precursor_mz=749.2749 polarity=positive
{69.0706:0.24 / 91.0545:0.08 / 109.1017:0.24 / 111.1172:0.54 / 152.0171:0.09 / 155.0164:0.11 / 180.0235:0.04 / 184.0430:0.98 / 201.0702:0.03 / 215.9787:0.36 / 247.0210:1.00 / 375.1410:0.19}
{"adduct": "[2M+H]+", "formula": "C16H26N2O4S2", "precursor_ion": "C32H53N4O8S4+", "fragments": "375.1410 C16H27N2O4S2+; 215.9787 C7H6NO3S2+; 184.0430 C8H10NO2S+; 155.0164 C7H7O2S+; 152.0171 C7H6NOS+; 111.1172 C8H15+; 109.1017 C8H13+; 69.0706 C5H9+", "diagnostic_ions": "91.0545 = benzyl/tropylium", "smiles": "C1CCCC(C)(CS(=O)(=O)NCc2cccc(S(=O)(=O)NC)c2)C1", "instrument": "Bruker timsTOF Pro 2", "collision_energy": "60 eV", "ccs": "256.3"}
